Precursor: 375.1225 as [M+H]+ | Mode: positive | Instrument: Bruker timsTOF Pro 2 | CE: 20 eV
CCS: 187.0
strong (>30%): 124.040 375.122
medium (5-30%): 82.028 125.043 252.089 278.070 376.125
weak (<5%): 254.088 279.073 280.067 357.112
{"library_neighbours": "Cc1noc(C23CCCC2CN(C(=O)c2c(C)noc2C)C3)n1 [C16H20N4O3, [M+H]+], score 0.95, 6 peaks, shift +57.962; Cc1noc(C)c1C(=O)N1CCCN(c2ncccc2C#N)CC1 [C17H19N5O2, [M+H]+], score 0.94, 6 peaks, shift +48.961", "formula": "C18H19ClN4O3", "rdbe": "11", "groups": "amide, benzene ring, pyrimidine, aryl chloride", "smiles": "CCCN(Cc1nc2cc(Cl)ccc2c(=O)[nH]1)C(=O)c1c(C)noc1C"}
